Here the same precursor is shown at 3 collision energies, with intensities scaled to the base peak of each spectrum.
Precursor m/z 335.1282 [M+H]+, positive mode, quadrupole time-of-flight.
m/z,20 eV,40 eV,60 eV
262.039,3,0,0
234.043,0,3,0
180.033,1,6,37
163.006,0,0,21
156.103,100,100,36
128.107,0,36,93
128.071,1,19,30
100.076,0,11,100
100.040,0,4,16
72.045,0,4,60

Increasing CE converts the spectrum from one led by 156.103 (C8H14NO2+) to one led by 100.076 (C5H10NO+).
Q: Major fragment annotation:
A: 180.033 C8H7ClN3+; 163.006 C8H4ClN2+; 156.103 C8H14NO2+; 128.107 C7H14NO+; 128.071 C6H10NO2+; 100.076 C5H10NO+; 100.040 C4H6NO2+; 72.045 C3H6NO+
Q: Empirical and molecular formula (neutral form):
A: C16H19ClN4O2
Q: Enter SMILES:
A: CCN(CC)C(=O)CCC(=O)Nc1ccc2cc(Cl)cnc2n1
